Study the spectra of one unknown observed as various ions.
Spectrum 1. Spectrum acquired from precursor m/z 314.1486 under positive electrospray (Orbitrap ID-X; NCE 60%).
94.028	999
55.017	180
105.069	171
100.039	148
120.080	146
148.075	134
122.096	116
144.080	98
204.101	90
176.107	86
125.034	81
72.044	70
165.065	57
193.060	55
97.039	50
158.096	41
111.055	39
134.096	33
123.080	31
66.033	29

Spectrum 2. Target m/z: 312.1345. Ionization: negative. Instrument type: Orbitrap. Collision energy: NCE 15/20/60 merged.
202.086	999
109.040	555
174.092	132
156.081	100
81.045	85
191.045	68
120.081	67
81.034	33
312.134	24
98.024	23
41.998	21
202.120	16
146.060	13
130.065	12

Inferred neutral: 313.1413 from 314.1486 as [M+H]+; 313.1418 from 312.1345 as [M-H]-
What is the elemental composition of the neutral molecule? C17H19N3O3
What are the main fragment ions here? from the [M+H]+ precursor, 120.080 C8H10N+, 105.069 C8H9+, 100.039 C4H6NO2+, 94.028 C5H4NO+, 55.017 C3H3O+
Best-matching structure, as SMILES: c1(C)ccc(NC(=O)CCC(=O)NN=Cc2ccco2)c(C)c1
What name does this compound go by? N-(2,4-dimethylphenyl)-4-[2-(2-furylmethylene)hydrazino]-4-oxobutanamide
